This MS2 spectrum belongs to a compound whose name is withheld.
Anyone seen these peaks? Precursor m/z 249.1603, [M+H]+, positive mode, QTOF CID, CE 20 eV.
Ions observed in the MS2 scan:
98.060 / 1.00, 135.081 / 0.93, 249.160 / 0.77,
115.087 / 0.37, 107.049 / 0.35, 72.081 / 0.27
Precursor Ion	C14H21N2O2+
Fragments	135.081 C9H11O+, 115.087 C5H11N2O+, 107.049 C7H7O+, 98.060 C5H8NO+, 72.081 C4H10N+
Formula	C14H20N2O2
Rdbe	6
Smiles	C1CCCN1C(=O)NC(C)Cc1ccc(O)cc1
